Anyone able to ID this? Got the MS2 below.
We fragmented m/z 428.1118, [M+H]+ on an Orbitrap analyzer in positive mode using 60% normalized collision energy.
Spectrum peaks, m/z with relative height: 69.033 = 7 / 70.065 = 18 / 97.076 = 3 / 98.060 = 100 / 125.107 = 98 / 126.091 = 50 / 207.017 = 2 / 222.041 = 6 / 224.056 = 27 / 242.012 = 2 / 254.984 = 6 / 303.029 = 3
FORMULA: C18H25N3O3S3
SMILES: CC(C)(C)c1csc(-c2csc(S(=O)(=O)NCCCN3CCCC3=O)c2)n1
